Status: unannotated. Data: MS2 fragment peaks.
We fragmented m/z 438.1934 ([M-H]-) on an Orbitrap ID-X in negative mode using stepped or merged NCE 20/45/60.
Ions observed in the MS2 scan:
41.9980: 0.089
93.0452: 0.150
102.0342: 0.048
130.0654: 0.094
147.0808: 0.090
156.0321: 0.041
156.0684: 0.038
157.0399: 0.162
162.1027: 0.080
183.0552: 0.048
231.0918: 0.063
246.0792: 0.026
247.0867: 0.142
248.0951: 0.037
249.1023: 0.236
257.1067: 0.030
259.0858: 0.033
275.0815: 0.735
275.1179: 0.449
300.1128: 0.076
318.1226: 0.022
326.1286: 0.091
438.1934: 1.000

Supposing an [M-H]- ion, M works out to 438.1934 + 1.0073 = 439.2007 Da.
Mass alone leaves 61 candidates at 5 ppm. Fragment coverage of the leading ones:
C26H25N5O2 -0.3 ppm, 100%
C17H27FN9O2P -0.6 ppm, 99%
C21H26ClN9 +1.6 ppm, 97%
Formula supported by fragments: C26H25N5O2, -0.3 ppm, RDBE 17.
Annotated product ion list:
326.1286 C21H16N3O-, loss of C5H8N2O
275.0815 C17H11N2O2-, loss of C9H13N3
249.1023 C16H13N2O-, loss of C10H11N3O
247.0867 C16H11N2O-, loss of C10H13N3O
157.0399 C9H5N2O-, loss of C17H19N3O
130.0654 C9H8N-, loss of C17H16N4O2
93.0452 C5H5N2-, loss of C21H19N3O2
Substructure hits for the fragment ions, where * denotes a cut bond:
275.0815 *C(=O)c1[nH]c2ccccc2c1NC(=O)c1cccc(C)c1
249.1023 *c1[nH]c2ccccc2c1NC(=O)c1cccc(C)c1
247.0867 *c1[nH]c2ccccc2c1NC(=O)c1cccc(C)c1
93.0452 *N(*)c1ccccn1
Output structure Cc1cccc(C(=O)Nc2c(C(=O)N3CCN(c4ccccn4)CC3)[nH]c3ccccc23)c1, formula C26H25N5O2.
